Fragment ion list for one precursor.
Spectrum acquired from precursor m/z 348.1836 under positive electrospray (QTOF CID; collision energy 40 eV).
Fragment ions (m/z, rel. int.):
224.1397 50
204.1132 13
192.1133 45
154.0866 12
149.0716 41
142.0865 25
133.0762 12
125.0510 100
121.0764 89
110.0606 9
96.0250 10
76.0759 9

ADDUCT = [M+H]+
PRECURSOR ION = C17H23FN5O2+
FRAGMENTS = 224.1397 C11H18N3O2+; 125.0510 C6H6FN2+; 121.0764 C7H9N2+
FORMULA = C17H22FN5O2
SMILES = COCCN1C(=O)CC(CNc2ccc(F)cn2)C1c1cnn(C)c1
